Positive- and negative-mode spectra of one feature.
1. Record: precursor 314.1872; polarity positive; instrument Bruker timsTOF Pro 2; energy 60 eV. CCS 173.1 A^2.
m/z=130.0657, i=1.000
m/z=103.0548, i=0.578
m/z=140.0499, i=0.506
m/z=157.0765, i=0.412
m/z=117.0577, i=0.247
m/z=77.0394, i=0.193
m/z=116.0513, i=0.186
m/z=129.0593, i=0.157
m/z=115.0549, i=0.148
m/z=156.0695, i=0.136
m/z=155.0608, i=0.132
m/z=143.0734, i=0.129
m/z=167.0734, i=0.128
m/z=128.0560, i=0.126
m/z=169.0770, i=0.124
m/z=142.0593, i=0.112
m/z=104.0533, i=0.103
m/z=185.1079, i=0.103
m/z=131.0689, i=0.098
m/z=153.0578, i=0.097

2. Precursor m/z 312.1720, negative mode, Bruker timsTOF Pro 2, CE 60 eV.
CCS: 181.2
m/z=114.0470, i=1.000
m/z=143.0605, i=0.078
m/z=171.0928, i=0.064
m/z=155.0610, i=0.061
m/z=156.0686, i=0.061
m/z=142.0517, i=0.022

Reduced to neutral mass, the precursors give 313.1799 from 314.1872 as [M+H]+; 313.1793 from 312.1720 as [M-H]-.
Question: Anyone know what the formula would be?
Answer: C18H23N3O2
Question: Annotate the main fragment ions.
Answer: from the [M+H]+ precursor, 157.0765 C10H9N2+, 156.0695 C10H8N2+, 155.0608 C10H7N2+, 140.0499 C10H6N+, 77.0394 C6H5+
Question: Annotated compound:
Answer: 2-{1-[(1-ethyl-3-phenyl-1H-pyrazol-4-yl)methyl]pyrrolidin-2-yl}acetic acid
Question: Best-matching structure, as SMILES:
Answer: CCn1cc(CN2CCCC2CC(=O)O)c(-c2ccccc2)n1
